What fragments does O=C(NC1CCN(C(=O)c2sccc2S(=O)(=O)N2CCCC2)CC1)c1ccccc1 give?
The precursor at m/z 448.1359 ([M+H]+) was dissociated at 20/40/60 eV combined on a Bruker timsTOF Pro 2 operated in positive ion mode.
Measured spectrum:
* 77.039, 6 <C6H5+>
* 80.050, 2 <C5H6N+>
* 82.066, 5 <C5H8N+>
* 84.081, 2 <C5H10N+>
* 105.034, 47 <C7H5O+>
* 160.076, 4 <C10H10NO+>
* 174.952, 8 <C5H3O3S2+>
* 188.107, 20 <C12H14NO+>
* 201.963, 7 <C6H4NO3S2+>
* 256.010, 7 <C10H10NO3S2+>
* 377.063, 100 <C17H17N2O4S2+>
* 448.136, 5 <C21H26N3O4S2+>
